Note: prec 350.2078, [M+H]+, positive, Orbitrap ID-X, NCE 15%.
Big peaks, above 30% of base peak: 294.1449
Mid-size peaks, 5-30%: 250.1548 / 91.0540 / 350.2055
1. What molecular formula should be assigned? C18H27N3O4
2. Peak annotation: 294.1449 C14H20N3O4+; 250.1548 C13H20N3O2+; 91.0540 C7H7+
3. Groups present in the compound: primary amine, carbamate, benzene ring, piperidine
4. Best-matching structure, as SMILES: CC(C)(C)OC(=O)N1CCC(NC(=O)OCc2ccccc2)C(N)C1
